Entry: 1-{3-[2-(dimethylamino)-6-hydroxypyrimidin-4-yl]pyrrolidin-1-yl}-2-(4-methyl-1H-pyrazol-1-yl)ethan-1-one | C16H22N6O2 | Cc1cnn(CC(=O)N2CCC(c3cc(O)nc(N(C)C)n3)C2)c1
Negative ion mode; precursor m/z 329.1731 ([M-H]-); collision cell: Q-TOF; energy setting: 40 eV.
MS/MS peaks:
mz <- c(164.0827, 178.0981, 207.1254)
intensity <- c(0.18, 0.05, 1.00)
